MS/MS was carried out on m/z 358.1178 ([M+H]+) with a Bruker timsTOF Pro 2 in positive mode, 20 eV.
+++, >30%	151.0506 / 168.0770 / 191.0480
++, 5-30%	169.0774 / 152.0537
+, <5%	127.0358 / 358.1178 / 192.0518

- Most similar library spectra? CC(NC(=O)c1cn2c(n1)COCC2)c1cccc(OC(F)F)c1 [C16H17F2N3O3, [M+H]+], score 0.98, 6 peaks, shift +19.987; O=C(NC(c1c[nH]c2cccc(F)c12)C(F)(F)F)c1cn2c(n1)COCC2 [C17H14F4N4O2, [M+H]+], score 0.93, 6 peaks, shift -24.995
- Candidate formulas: C16H15F4N3O2 (+1.4 ppm), C9H18F2N7O4P (-5.8 ppm), C11H18F3N5O3S (+6.4 ppm); 92 CHNOPSFCl formulas within 10 ppm
- What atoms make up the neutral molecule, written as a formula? C16H15F4N3O2
- Best-matching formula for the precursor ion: C16H16F4N3O2+
- RDBE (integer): 9
- Groups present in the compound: amide, benzene ring, pyrazole, trifluoromethyl, aryl fluoride
- Name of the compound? N-[3,3,3-trifluoro-1-(4-fluorophenyl)propyl]-5H,6H,7H-pyrazolo[3,2-b][1,3]oxazine-2-carboxamide
- SMILES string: c1cc(F)ccc1C(CC(F)(F)F)NC(=O)c1cc2n(n1)CCCO2
